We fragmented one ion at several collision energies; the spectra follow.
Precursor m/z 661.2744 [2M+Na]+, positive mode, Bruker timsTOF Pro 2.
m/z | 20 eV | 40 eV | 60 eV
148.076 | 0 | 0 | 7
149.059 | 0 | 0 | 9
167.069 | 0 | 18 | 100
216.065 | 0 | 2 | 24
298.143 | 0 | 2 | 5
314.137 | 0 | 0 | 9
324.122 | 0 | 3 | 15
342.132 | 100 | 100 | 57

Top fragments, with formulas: 342.132 C17H21NNaO5+; 216.065 C12H10NO3+
Which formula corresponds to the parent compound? C17H21NO5
Annotation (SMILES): O=C(O)C1c2ccccc2OCCN1C(=O)CC1(O)CCCC1
